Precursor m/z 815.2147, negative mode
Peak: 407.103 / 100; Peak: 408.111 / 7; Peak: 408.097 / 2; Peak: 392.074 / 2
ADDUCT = [2M-H]-
FORMULA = C17H20N4O6S
FRAGMENTS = 407.103 C17H19N4O6S-
RDBE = 10
INSTRUMENT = Bruker timsTOF Pro 2
COLLISION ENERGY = 20 eV
CCS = 259.8
